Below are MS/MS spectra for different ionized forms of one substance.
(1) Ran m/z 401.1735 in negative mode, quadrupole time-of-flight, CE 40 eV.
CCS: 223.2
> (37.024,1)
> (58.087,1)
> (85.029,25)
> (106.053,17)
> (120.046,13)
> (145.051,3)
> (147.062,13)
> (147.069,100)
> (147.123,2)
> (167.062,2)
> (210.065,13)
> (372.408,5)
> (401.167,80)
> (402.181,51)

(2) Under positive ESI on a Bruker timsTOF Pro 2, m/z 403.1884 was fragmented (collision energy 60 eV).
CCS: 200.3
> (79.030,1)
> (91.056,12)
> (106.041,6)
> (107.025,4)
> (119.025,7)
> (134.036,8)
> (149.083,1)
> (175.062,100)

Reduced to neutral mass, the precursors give 402.1808 from 401.1735 as [M-H]-, 402.1811 from 403.1884 as [M+H]+.
FORMULA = C22H22N6O2
FRAGMENTS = from the [M+H]+ precursor, 175.062 C8H7N4O+; 107.025 C5H3N2O+; 91.056 C7H7+
SMILES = C1(C(=O)Nc2ccc3nc(C)nn3c2)CCOC1c1cnn(Cc2ccccc2)c1
NAME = (2S,3S)-2-(1-benzyl-1H-pyrazol-4-yl)-N-{2-methyl-[1,2,4]triazolo[1,5-a]pyridin-6-yl}oxolane-3-carboxamide
